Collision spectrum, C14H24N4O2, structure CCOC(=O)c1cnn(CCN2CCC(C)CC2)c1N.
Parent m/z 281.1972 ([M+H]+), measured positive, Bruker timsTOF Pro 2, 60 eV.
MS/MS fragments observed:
strong (>30%): 84.0810 [C5H10N+] 126.1279 [C8H16N+]
medium (5-30%): 69.0700 [C5H9+] 82.0656 [C5H8N+] 96.0806 [C6H10N+] 124.1143
weak (<5%): 98.0977 [C6H12N+] 136.0533
